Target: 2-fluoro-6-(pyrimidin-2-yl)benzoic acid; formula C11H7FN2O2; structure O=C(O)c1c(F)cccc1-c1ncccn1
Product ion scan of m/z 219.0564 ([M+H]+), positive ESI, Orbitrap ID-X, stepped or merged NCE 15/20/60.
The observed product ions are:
219.0562;55 C11H8FN2O2+
201.0456;999 C11H6FN2O+
173.0512;113 C10H6FN2+
165.0460;141
155.0353;37
154.0400;31
147.0354;239
146.0401;112
